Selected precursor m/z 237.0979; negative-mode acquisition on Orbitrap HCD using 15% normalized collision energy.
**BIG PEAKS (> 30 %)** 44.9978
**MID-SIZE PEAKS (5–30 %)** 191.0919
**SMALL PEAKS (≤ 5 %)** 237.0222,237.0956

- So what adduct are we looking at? [M+HCOO]-
- Neutral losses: CH2O2 (formic acid from the adduct) to 191.0919
- Anyone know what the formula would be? C8H16O5
- Structural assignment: CC(O)CC1OCC(O)C(O)C1O
- Name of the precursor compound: Pro-xylane
